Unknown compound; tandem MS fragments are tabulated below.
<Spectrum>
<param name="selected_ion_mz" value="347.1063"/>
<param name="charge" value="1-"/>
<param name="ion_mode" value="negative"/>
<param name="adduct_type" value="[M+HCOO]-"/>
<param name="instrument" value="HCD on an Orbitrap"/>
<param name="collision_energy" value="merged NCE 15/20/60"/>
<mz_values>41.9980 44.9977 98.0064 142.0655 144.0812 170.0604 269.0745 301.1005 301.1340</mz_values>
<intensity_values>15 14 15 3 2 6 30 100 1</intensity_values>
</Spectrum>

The [M+HCOO]- assignment implies a neutral mass of 347.1063 - 44.9982 = 302.1081 Da.
25 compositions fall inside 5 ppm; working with C16H18N2O2S (-2.7 ppm; RDBE 9).
My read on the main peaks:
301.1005 C16H17N2O2S-, loss of formic acid from the adduct (CH2O2)
269.0745 C15H13N2OS-, loss of C2H6O3
170.0604 C11H8NO-, loss of C6H11NO3S
98.0064 C4H4NS-, loss of C13H15NO4
41.9980 CNO-, loss of C16H19NO3S; cyanate
Confirmed: COC1(CNC(=O)Nc2cccs2)Cc2ccccc2C1 (C16H18N2O2S).
